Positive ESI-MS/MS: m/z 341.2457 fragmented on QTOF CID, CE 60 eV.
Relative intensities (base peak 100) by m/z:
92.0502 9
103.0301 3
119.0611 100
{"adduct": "[M+H]+", "formula": "C19H28N6", "smiles": "n1(C)nccc1C1C(CN(C)Cc2cc(C#N)n(C)c2)CCCN1C"}
